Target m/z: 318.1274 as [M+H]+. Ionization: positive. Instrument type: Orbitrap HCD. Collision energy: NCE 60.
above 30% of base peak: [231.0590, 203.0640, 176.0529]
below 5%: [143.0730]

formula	C16H19N3O2S
rdbe	9
smiles	Nc1nc2sc3c(c2cc1C(=O)N1CCOCC1)CCCC3
name	(2-amino-5,6,7,8-tetrahydro[1]benzothieno[2,3-b]pyridin-3-yl)(morpholin-4-yl)methanone
